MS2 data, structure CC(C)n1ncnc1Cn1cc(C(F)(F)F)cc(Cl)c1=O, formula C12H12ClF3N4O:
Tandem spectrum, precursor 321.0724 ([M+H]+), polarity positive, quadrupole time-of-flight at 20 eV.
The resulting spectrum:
S, 30-100%	279.0258, 321.0728
M, 5-30%	124.0878, 197.9932, 82.0403
Collision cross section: 166.3
